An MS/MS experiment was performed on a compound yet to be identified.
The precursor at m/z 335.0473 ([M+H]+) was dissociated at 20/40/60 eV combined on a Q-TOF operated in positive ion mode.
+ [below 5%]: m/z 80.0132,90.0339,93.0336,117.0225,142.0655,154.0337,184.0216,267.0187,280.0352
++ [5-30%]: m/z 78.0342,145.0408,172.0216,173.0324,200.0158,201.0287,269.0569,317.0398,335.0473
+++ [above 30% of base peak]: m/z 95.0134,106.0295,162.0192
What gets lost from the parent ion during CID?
H2O (water) to 317.0398
Determine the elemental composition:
C15H8F2N2O5
Resolved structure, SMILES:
O=C(Nc1ccc2c(c1)OC(F)(F)O2)c1cc(-c2ccco2)on1
